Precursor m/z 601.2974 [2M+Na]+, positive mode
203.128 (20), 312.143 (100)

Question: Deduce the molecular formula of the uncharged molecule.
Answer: C14H19N5O2
Question: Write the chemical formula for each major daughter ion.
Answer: 312.143 C14H19N5NaO2+
Question: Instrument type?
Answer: Bruker timsTOF Pro 2
Question: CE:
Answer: 60 eV
Question: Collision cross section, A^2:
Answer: 239.6
